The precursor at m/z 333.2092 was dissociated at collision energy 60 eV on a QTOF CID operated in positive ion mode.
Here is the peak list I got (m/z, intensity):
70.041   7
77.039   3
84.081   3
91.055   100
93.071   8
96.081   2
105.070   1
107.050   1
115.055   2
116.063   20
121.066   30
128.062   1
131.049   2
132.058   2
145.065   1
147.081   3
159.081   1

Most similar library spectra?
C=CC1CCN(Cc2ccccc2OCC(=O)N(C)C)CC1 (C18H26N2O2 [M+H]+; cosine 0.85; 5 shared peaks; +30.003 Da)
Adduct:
[M+H]+
Candidate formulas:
C10H27ClF2N8 (+1.2 ppm), C15H26F2N4O2 (-1.4 ppm), C18H25FN4O (+2.1 ppm); 21 CHNOPSFCl formulas within 10 ppm
Assigned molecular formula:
C18H25FN4O
Which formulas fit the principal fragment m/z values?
147.081 C10H11O+, 121.066 C8H9O+, 116.063 C4H7FN3+, 84.081 C5H10N+, 70.041 C2H4N3+
Diagnostic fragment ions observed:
84.081 = tetrahydropyridinium (piperidine type)
What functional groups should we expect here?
methoxy, tertiary amine, benzene ring, piperidine
2D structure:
COc1ccccc1C1CCC(C)CN1Cc1ncnn1CCF
